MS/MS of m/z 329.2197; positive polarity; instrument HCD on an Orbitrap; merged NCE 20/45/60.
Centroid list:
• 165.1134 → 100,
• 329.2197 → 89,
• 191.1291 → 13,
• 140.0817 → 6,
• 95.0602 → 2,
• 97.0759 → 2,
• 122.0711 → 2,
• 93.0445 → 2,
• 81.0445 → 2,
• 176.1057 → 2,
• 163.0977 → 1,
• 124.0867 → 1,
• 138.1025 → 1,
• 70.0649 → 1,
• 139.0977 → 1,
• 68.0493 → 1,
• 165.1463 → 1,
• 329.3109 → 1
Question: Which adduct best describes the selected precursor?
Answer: [M+H]+
Question: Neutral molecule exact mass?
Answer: 328.2124
Question: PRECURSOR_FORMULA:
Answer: C16H25N8+
Question: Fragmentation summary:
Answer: 191.1291 C10H15N4+, 165.1134 C8H13N4+
Question: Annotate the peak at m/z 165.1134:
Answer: C8H13N4+
Question: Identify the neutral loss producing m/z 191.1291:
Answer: C6H10N4
Question: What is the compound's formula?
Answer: C16H24N8
Question: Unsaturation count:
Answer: 9
Question: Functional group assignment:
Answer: aniline nitrogen, piperazine, pyrimidine
Question: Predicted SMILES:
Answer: CN(C)c1ccnc(N2CCN(c3nccc(N(C)C)n3)CC2)n1
